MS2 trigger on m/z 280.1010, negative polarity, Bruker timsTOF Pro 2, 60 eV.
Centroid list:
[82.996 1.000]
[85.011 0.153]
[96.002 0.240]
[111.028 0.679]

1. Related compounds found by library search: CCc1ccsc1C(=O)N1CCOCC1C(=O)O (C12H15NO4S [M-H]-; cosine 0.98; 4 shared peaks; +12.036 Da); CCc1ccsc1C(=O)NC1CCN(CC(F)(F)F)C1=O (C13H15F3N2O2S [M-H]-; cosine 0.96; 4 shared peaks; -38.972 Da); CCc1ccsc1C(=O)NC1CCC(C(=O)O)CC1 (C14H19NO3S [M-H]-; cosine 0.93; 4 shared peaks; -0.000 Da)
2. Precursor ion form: [M-H]-
3. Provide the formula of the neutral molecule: C14H19NO3S
4. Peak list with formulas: 111.028 C6H7S-, 96.002 C5H4S-, 82.996 C4H3S-
5. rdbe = 6
6. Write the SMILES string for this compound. CCc1ccsc1C(=O)N(CC(C)C(=O)O)C1CC1
7. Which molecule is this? 3-[N-cyclopropyl-1-(3-ethylthiophen-2-yl)formamido]-2-methylpropanoic acid
